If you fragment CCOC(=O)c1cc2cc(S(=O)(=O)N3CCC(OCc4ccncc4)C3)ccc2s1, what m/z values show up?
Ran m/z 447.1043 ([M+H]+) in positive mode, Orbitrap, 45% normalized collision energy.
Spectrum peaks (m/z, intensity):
large (above 30% of base peak): [233.038 223.043 93.057 92.049]
medium (5-30%): [270.059 268.994 224.967 205.007 177.102 177.000 161.005 151.021 110.060 109.052 108.044 100.075 86.060 70.065 68.049]
